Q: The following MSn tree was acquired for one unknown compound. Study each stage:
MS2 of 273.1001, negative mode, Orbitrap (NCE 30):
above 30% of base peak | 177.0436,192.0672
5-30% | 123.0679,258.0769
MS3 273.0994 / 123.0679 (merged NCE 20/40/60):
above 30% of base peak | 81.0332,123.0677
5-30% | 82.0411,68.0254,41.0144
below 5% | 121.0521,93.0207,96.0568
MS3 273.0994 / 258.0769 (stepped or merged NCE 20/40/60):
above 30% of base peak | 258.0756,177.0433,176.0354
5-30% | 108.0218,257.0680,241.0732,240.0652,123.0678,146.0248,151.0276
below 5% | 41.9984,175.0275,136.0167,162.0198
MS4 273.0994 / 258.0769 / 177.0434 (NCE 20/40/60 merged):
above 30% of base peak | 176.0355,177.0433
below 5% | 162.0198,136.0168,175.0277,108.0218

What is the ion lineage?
C13H13N4O3-, minus C8H6O3 gives C5H7N4-
C13H13N4O3-, minus CH3 gives C12H10N4O3-, minus C3H3N3 gives C9H7NO3-
Adduct: [M-H]-
Formula: C13H14N4O3
Smiles: COc1ccc(O)c(C(=O)N2CCn3cnnc3C2)c1
